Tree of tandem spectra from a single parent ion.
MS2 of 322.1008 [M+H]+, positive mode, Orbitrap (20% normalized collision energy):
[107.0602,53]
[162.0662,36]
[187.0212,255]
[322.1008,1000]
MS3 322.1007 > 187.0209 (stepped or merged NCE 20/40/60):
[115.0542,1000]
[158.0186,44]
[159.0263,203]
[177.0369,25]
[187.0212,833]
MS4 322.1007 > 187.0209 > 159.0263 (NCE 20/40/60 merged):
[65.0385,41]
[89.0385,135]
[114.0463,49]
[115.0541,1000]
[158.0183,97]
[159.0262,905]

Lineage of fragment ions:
C18H16N3OS+ -(C7H9N3)-> C11H7OS+ -(CO)-> C10H7S+
{"formula": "C18H15N3OS", "smiles": "O=C(c1ccc(-c2ccsc2)cc1)N1CCc2ncncc2C1"}
